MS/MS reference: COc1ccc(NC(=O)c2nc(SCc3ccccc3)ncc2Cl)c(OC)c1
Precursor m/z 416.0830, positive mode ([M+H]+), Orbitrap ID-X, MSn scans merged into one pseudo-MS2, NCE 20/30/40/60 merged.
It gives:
mzs = np.array([51.0229, 63.0228, 63.9973, 65.0384, 77.0384, 79.0208, 79.0541, 91.0539, 95.0490, 105.0696, 138.0542, 338.0302, 347.0420, 398.0721, 416.0821])
intensities = np.array([71, 34, 30, 398, 73, 346, 50, 1000, 44, 255, 40, 32, 34, 460, 252])
